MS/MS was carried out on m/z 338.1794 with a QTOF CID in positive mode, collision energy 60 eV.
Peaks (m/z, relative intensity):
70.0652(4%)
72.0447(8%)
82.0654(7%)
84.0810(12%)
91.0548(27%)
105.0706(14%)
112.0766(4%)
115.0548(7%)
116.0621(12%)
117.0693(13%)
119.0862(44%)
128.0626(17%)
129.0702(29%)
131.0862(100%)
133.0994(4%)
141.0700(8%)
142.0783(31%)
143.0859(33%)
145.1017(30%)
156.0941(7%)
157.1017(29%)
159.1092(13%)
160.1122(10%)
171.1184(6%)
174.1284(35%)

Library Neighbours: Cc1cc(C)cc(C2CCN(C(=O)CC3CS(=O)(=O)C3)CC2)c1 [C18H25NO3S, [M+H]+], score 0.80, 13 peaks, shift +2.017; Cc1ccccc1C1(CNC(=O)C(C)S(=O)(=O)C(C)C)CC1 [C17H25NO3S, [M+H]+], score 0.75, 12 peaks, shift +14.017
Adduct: [M+H]+
Candidate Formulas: C11H27N7OS2 (+0.8 ppm), C18H27NO3S (+2.8 ppm), C17H30Cl2FN (-5.4 ppm); 28 CHNOPSFCl formulas within 10 ppm
Formula: C18H27NO3S
Fragments: 174.1284 C12H16N+, 143.0859 C11H11+, 142.0783 C11H10+, 131.0862 C10H11+, 119.0862 C9H11+
Groups: amide; sulfone; benzene ring; piperidine
Smiles: Cc1ccc(C)c(C2CCN(C(=O)CS(=O)(=O)C(C)C)CC2)c1
